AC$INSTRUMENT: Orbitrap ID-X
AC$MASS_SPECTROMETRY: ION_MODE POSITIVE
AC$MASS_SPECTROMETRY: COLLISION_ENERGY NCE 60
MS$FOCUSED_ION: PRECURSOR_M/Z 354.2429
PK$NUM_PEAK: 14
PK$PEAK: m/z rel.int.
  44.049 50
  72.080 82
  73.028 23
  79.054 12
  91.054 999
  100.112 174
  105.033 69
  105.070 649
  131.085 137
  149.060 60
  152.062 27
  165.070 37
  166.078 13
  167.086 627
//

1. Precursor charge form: [M+H]+
2. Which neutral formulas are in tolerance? C14H33FN5O2P (+0.1 ppm), C23H31NO2 (+0.4 ppm), C16H31N7S (-1.5 ppm), C18H32ClN5 (+2.8 ppm), C18H31F4NO (+4.1 ppm); 13 CHNOPSFCl formulas within 5 ppm
3. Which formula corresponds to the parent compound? C23H31NO2
4. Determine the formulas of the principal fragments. 167.086 C13H11+, 131.085 C10H11+, 100.112 C6H14N+
5. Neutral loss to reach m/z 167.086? C10H21NO2
6. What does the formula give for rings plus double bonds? 9
7. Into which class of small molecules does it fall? Benzene and substituted derivatives / Diphenylmethanes
8. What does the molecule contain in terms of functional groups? ester; tertiary amine; benzene ring
9. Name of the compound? proadifen
10. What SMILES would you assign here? CCCC(C(=O)OCCN(CC)CC)(c1ccccc1)c1ccccc1
